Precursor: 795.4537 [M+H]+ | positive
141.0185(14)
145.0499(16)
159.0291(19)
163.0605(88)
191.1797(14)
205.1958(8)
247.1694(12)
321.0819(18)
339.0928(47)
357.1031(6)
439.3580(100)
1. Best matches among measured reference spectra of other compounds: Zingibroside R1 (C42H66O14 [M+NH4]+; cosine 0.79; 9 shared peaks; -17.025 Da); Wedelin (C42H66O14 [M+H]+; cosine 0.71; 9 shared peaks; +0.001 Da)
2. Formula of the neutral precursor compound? C42H66O14
3. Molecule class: Lipids and lipid-like molecules > Prenol lipids > Terpene glycosides
4. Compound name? Calenduloside G
5. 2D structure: CC1(C)CCC2(C(=O)O)CCC3(C)C(=CCC4C5(C)CCC(OC6OC(C(=O)O)C(O)C(OC7OC(CO)C(O)C(O)C7O)C6O)C(C)(C)C5CCC43C)C2C1
6. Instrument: Orbitrap ID-X
7. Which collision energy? NCE 15%
